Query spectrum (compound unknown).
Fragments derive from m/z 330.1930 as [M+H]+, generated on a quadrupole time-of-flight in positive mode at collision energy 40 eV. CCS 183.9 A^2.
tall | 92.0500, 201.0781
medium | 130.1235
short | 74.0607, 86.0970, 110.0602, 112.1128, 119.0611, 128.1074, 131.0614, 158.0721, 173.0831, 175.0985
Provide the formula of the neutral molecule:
C17H23N5O2
Output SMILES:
CCC1(C)CN(C(=O)Nc2cnn(Cc3ccccn3)c2)CCO1
